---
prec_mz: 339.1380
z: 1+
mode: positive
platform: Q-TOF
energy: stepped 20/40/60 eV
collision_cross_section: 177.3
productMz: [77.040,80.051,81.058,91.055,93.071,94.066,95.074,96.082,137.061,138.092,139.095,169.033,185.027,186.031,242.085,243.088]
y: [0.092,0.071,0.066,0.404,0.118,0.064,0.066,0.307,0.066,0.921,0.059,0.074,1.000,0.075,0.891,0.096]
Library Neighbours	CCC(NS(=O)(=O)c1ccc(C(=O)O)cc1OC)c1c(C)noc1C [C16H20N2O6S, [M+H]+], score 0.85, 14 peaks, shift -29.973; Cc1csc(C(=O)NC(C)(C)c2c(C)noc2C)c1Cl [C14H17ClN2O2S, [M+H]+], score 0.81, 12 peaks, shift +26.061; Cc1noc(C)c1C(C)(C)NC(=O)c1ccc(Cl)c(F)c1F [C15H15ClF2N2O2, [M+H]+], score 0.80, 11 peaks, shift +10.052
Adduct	[M+H]+
Formula	C16H22N2O4S
Name	N-[1-(3,5-dimethyl-1,2-oxazol-4-yl)propyl]-2-methoxy-5-methylbenzene-1-sulfonamide
Smiles	o1nc(C)c(C(CC)NS(=O)(=O)c2cc(C)ccc2OC)c1C
